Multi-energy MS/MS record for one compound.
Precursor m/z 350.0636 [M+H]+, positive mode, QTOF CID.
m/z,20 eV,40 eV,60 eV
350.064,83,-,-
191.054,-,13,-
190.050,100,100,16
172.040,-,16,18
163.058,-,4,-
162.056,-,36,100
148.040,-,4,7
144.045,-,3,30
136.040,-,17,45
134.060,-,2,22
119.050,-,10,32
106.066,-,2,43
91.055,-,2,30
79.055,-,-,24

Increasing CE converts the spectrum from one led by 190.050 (C10H8NO3+) to one led by 162.056 (C9H8NO2+).
fragments	190.050 C10H8NO3+, 172.040 C10H6NO2+, 162.056 C9H8NO2+, 144.045 C9H6NO+, 136.040 C7H6NO2+, 134.060 C8H8NO+, 119.050 C8H7O+, 106.066 C7H8N+
formula	C15H15N3O3S2
smiles	CSc1sc(NC(=O)c2cccc3c2OC(C)C(=O)N3)nc1C
